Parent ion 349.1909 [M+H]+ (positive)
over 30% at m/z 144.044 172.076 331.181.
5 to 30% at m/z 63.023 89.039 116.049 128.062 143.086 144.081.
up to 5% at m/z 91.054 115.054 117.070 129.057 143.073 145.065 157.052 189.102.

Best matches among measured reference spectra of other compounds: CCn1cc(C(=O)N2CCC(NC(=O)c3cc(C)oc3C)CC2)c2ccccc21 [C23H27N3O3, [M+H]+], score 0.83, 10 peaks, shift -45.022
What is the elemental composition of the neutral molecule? C22H24N2O2
Annotated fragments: 331.181 C22H23N2O+; 172.076 C11H10NO+; 144.044 C9H6NO+; 116.049 C8H6N+; 89.039 C7H5+
Can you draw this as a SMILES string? CCn1cc(C(=O)NCC2(C(O)c3ccccc3)CC2)c2ccccc21
MS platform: Orbitrap ID-X, MSn scans merged into one pseudo-MS2
Which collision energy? NCE 15/20/40/60 merged
